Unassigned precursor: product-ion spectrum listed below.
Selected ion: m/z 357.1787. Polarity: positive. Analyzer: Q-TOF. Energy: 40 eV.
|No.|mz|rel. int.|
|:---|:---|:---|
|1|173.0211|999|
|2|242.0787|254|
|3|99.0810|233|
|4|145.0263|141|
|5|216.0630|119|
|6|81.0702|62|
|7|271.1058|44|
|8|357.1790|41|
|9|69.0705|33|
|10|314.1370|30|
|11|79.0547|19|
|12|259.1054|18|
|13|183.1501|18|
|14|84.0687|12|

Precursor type [M+H]+; M(neutral) = 357.1787 - 1.0073 = 356.1714 Da.
Accurate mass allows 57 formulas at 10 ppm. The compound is C18H23F3N2O2 (+0.7 ppm, 7 rings plus double bonds).
Working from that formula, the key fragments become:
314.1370 C16H19F3NO2+, loss of C2H5N
271.1058 C13H14F3N2O+, loss of C5H10O
242.0787 C12H11F3NO+, loss of C6H13NO
216.0630 C10H9F3NO+, loss of C8H15NO
173.0211 C8H4F3O+, loss of C10H20N2O
145.0263 C7H4F3+, loss of C11H20N2O2
99.0810 C6H11O+, loss of C12H13F3N2O
81.0702 C6H9+, loss of C12H15F3N2O2
69.0705 C5H9+, loss of C13H15F3N2O2
Assign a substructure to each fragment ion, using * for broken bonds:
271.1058 *CN1CCN(C(=O)c2ccc(C(F)(F)F)cc2)CC1
242.0787 *CCN(CC*)C(=O)c1ccc(C(F)(F)F)cc1
173.0211 *C(=O)c1ccc(C(F)(F)F)cc1
145.0263 *c1ccc(C(F)(F)F)cc1
Match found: C18H23F3N2O2 / O=C(c1ccc(C(F)(F)F)cc1)N1CCN(CC2CCOCC2)CC1
